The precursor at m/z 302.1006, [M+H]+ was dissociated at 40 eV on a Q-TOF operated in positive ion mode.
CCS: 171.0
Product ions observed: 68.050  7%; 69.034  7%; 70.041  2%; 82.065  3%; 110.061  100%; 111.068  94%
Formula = C14H14F3NO3
Smiles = Cc1nc(COc2ccc(OCC(F)(F)F)cc2)oc1C
